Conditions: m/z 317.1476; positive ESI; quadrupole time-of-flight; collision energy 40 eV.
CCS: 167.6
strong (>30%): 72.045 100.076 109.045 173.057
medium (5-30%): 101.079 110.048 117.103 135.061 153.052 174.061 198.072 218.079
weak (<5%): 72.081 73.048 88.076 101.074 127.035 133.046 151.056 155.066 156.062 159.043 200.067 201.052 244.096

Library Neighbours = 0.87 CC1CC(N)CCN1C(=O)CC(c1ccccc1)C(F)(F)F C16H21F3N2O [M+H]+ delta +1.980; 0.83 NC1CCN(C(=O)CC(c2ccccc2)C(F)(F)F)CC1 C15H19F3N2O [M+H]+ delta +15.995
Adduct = [M+H]+
Candidate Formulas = C17H23ClF2O (-0.7 ppm), C15H19F3N2O2 (+1.5 ppm), C13H16N8O2 (+2.2 ppm), C17H20N2O4 (-6.3 ppm); 43 CHNOPSFCl formulas within 10 ppm
Formula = C15H19F3N2O2
Fragments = 218.079 C10H11F3NO+; 198.072 C10H10F2NO+; 173.057 C9H8F3+; 153.052 C9H7F2+; 135.061 C9H8F+; 117.103 C5H13N2O+; 100.076 C5H10NO+; 72.045 C3H6NO+
Smiles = C(C(=O)NCCC(=O)N(C)C)C(c1ccccc1)C(F)(F)F
